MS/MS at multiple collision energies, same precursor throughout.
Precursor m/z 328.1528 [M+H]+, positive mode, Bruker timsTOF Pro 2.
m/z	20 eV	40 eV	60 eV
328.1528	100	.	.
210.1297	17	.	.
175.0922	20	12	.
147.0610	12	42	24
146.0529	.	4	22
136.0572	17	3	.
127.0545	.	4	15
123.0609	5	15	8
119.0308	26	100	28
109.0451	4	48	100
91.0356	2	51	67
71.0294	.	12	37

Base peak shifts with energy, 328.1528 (C17H21F3NO2+) first, then 109.0451 (C7H6F+) at the top of the ramp.
{"fragments": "175.0922 C12H12F+; 147.0610 C10H8F+; 146.0529 C10H7F+; 136.0572 C5H8F2NO+; 127.0545 C10H7+; 123.0609 C8H8F+; 119.0308 C5H5F2O+; 109.0451 C7H6F+", "formula": "C17H20F3NO2", "smiles": "N(CC1(c2cccc(F)c2)CCOCC1)C(=O)C1CC1C(F)F"}
